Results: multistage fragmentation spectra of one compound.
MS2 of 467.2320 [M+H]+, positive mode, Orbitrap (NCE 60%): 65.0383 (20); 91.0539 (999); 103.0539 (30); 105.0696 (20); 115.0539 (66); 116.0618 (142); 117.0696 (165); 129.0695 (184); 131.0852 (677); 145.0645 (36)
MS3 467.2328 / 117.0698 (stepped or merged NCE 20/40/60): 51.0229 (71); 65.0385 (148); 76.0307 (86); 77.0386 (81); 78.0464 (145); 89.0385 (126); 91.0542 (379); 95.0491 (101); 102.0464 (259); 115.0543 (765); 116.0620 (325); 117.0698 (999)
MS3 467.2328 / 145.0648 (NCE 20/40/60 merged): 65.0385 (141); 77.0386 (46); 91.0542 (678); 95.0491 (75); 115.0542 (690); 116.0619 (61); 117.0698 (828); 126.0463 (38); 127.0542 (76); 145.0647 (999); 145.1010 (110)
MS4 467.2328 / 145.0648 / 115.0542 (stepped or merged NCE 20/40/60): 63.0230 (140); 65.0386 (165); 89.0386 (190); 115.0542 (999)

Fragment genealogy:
C30H31N2O3+, minus C21H22N2O3 gives C9H9+
C30H31N2O3+, minus C20H22N2O2 gives C10H9O+, minus CH2O gives C9H7+
Give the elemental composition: C30H30N2O3
Annotated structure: CN(C(=O)C1C2C3C=CC(C4C(=O)N(Cc5ccccc5)C(=O)C34)C12)C1CC(c2ccccc2)C1
